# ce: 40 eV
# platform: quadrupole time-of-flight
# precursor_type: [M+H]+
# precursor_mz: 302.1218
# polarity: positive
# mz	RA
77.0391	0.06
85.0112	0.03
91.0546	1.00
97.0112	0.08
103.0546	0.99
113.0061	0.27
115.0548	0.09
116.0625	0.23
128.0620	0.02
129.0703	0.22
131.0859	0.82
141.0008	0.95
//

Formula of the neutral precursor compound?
C17H19NO2S
Structural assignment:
CN(Cc1ccc(C(=O)O)s1)CC1(c2ccccc2)CC1
